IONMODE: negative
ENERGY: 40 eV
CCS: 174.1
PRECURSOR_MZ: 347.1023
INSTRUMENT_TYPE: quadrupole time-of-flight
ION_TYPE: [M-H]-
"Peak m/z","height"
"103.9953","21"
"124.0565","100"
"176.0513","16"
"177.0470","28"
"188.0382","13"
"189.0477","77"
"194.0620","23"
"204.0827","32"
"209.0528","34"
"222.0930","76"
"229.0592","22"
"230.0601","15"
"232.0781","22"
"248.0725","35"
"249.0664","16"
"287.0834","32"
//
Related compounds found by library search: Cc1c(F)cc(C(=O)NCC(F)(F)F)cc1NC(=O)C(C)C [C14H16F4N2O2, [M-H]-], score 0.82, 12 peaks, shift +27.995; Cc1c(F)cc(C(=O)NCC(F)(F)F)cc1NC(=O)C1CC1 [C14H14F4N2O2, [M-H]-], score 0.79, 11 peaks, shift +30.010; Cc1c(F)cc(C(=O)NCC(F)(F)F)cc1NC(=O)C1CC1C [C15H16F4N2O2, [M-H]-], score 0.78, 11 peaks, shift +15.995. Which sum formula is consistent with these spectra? C15H16F4N2O3. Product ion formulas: 287.0834 C15H12FN2O3-, 248.0725 C13H11FNO3-, 222.0930 C12H13FNO2-, 209.0528 C10H7F2N2O-, 204.0827 C12H11FNO-, 194.0620 C10H9FNO2-, 177.0470 C9H6FN2O-, 124.0565 C7H7FN-. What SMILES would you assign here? Cc1c(F)cc(C(=O)NCC(F)(F)F)cc1NC(=O)C1CCCO1.
